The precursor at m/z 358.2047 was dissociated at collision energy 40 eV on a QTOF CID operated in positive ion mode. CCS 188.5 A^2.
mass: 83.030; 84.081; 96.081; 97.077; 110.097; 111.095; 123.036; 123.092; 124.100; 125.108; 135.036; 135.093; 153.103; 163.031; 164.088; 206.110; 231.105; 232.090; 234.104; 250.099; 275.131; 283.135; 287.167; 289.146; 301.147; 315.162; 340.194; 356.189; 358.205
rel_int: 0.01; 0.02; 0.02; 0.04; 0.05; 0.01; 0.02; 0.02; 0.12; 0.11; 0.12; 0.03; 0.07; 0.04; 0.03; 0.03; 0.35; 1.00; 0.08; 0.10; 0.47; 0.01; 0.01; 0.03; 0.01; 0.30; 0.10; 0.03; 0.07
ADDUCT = [M+H]+
FORMULA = C19H24FN5O
GROUPS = amide, tertiary amine, benzene ring, piperazine, pyrrolidine, aryl fluoride
SMILES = CCCc1nc(C(=O)N2CCN3CCCC3C2)nn1-c1ccccc1F
NAME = 1-(2-fluorophenyl)-3-{octahydropyrrolo[1,2-a]pyrazine-2-carbonyl}-5-propyl-1H-1,2,4-triazole
